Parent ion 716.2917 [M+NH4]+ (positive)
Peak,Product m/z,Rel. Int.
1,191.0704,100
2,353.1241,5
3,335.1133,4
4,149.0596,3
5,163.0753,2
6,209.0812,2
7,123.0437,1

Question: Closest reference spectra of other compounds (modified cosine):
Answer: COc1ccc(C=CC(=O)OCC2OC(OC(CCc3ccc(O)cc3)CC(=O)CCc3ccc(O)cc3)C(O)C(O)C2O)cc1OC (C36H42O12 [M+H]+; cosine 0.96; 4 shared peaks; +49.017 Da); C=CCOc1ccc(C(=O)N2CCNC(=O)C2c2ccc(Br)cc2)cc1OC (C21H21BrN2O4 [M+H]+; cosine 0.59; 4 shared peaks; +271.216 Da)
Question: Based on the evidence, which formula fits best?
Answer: C36H42O14
Question: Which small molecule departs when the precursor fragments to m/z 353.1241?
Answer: C19H25NO6
Question: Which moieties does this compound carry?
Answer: ester; ketone; phenol; alcohol; methoxy; glycoside; benzene ring
Question: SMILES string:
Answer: COc1ccc(C=CC(=O)OCC2OC(OC(CCc3ccc(O)c(O)c3)CC(=O)CCc3ccc(O)c(O)c3)C(O)C(O)C2O)cc1OC
Question: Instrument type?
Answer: Orbitrap ID-X
Question: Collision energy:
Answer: NCE 30%
